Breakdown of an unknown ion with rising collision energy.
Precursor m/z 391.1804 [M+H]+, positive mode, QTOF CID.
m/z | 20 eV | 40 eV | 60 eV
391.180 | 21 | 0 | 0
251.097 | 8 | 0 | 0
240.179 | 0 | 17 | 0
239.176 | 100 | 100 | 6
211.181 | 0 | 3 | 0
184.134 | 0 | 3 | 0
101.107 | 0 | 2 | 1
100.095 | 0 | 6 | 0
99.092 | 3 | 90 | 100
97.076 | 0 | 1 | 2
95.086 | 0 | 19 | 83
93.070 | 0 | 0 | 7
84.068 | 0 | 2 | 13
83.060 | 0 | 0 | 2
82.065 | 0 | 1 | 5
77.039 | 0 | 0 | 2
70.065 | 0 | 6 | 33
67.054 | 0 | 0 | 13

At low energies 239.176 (C13H23N2O2+) dominates the spectrum; 99.092 (C5H11N2+) does so at high energies.
1. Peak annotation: 239.176 C13H23N2O2+, 99.092 C5H11N2+, 95.086 C7H11+, 84.068 C4H8N2+, 70.065 C4H8N+, 67.054 C5H7+
2. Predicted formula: C19H26N4O3S
3. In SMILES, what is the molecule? C1CN(Cc2nc(-c3cccs3)no2)CCN1C(=O)C(O)C1CCCCC1
4. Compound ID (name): 2-cyclohexyl-2-hydroxy-1-(4-{[3-(thiophen-2-yl)-1,2,4-oxadiazol-5-yl]methyl}piperazin-1-yl)ethan-1-one
